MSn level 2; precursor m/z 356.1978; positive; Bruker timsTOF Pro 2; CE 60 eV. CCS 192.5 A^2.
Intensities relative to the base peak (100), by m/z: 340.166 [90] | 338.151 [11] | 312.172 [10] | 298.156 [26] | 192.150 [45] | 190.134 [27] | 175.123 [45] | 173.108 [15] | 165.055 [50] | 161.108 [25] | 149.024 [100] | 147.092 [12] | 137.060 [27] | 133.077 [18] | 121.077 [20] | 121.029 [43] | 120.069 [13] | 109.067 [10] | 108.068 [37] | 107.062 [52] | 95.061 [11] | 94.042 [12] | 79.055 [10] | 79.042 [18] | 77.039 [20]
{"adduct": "[M+H]+", "formula": "C20H25N3O3", "smiles": "COc1ccc(C(=O)NCC2CCN(c3ccncc3)CC2)cc1OC", "name": "3,4-dimethoxy-N-{[1-(pyridin-4-yl)piperidin-4-yl]methyl}benzamide"}
